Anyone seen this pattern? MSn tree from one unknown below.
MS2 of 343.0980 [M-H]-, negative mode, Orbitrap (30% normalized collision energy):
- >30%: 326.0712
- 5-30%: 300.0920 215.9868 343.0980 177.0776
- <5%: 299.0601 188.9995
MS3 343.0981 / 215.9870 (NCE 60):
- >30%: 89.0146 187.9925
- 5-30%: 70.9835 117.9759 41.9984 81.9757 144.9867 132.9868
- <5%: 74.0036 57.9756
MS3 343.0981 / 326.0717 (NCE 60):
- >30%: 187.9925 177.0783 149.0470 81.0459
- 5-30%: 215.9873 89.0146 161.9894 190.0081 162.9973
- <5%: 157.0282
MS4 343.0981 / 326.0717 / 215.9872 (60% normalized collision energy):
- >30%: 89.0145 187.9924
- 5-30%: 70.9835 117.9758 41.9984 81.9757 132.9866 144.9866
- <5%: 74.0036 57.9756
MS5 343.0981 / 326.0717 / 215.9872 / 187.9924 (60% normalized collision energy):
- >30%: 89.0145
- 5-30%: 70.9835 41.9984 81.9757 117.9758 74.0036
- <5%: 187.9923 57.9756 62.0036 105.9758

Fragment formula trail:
C15H15N6O2S-, minus C6H13N3 gives C9H2N3O2S-
C15H15N6O2S-, minus H3N gives C15H12N5O2S-, minus C6H10N2 gives C9H2N3O2S-, minus CO gives C8H2N3OS-
- Identify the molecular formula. C15H16N6O2S
- Canonical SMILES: CCn1nc(C)cc1C(=O)Nc1nc(-c2c[nH]c(C(N)=O)c2)cs1
